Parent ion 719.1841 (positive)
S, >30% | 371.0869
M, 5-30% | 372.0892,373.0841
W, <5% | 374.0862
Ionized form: [2M+Na]+
Which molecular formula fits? C17H20N2O2S2
Which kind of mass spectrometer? Bruker timsTOF Pro 2
Energy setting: 20/40/60 eV combined
CCS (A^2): 263.7
